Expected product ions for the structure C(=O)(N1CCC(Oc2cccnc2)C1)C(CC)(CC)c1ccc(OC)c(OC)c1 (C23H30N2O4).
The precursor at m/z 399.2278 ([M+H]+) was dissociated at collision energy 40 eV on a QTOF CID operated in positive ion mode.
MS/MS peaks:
#m/z | INTENSITY | Annotation
96.0457 | 29 | C5H6NO+
120.0455 | 3 | C7H6NO+
139.0762 | 3 | C8H11O2+
151.0761 | 100 | 
163.0509 | 2 | C8H7N2O2+
165.0920 | 64 | C10H13O2+
191.0824 | 3 | C10H11N2O2+
207.1390 | 43 | C13H19O2+
